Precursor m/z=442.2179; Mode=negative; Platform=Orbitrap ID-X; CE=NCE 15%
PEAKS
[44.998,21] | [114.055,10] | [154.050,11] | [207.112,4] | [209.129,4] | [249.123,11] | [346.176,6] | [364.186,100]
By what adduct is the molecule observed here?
[M+HCOO]-
Formula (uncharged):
C19H31N3O6
Chemical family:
Amino acids, peptides, and analogues
SMILES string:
CCCNC(=O)C1OC1C(=O)NC(C(=O)N1CCCC1C(=O)OC)C(C)CC
